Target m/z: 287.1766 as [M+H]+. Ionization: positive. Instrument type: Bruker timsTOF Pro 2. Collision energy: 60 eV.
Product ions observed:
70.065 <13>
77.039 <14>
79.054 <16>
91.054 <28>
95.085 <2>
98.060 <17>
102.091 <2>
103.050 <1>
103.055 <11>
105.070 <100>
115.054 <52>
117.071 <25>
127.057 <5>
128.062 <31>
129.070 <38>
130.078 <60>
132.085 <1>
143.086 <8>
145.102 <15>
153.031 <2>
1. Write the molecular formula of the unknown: C17H22N2O2
2. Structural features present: amide; lactam; benzene ring; pyrrolidine
3. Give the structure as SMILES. Cc1ccc(C2CCCN2C(=O)C2CCCC(=O)N2)cc1
